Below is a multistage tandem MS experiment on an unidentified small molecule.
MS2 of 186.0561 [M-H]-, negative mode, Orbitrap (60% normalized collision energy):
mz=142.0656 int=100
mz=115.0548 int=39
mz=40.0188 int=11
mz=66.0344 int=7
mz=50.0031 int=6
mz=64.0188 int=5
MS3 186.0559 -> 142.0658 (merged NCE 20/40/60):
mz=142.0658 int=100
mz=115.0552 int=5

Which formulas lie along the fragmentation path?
C11H8NO2- -(CO2)-> C10H8N-
formula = C11H9NO2
smiles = O=C(O)c1[nH]ccc1-c1ccccc1
